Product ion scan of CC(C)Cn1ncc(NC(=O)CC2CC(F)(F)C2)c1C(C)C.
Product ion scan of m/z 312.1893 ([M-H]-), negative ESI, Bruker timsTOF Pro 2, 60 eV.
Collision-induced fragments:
30-100% | 150.0682 [C7H8N3O-]
5-30% | 118.0310 65.0401 [C5H5-]
0-5% | 106.0410
CCS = 180.8
